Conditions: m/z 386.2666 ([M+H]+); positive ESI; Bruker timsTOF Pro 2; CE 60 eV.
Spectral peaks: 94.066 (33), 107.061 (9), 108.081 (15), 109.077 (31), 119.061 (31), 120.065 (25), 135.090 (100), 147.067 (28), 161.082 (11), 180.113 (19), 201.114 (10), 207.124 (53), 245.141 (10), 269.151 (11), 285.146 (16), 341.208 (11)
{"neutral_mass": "385.2590", "precursor_ion": "C20H32N7O+", "fragments": "207.124 C10H15N4O+, 147.067 C7H7N4+, 119.061 C7H7N2+, 109.077 C6H9N2+, 94.066 C6H8N+", "formula": "C20H31N7O", "rdbe": "9", "smiles": "COC1CC(CN(C)C)N(c2cc(N3CCCc4c(cnn4C)C3)ncn2)C1"}
